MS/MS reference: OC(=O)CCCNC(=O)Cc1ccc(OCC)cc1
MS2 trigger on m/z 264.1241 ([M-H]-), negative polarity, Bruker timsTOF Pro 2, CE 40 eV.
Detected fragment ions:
strong (>30%): 102.0551 [C4H8NO2-]
medium (5-30%): 106.0418 [C7H6O-] 84.0446 [C4H6NO-]
weak (<5%): 132.0224 [C8H4O2-]
CCS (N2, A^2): 227.8
